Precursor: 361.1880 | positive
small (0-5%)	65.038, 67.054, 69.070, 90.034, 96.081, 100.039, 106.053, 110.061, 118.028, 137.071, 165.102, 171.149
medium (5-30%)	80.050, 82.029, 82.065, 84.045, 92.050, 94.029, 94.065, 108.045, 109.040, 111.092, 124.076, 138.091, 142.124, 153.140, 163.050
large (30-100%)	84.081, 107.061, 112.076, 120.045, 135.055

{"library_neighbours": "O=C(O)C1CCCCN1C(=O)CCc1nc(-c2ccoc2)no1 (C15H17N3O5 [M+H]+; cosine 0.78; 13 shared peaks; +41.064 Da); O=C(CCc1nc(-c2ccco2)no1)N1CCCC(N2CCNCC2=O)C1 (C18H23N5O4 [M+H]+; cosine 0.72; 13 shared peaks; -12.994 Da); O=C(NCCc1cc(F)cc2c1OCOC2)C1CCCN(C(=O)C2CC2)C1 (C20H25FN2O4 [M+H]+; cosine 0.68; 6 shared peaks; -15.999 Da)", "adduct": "[M+H]+", "formula": "C18H24N4O4", "fragments": "135.055 C7H7N2O+, 120.045 C7H6NO+, 112.076 C6H10NO+, 107.061 C6H7N2+, 84.081 C5H10N+", "groups": "amide, piperidine, furan", "smiles": "CCCNC(=O)C1CCCN(C(=O)CCc2nc(-c3ccoc3)no2)C1", "instrument": "Bruker timsTOF Pro 2", "collision_energy": "60 eV", "ccs": "185.9"}
